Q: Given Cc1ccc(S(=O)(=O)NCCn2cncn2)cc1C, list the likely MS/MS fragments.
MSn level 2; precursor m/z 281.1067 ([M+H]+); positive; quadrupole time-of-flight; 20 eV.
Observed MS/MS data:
- dominant [over 30%]: 169.0324 212.0746 281.1072
- intermediate [5 to 30%]: 70.0402 105.0705 214.0701
- minor [up to 5%]: 109.0517 133.0762 171.0283
CCS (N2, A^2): 166.0
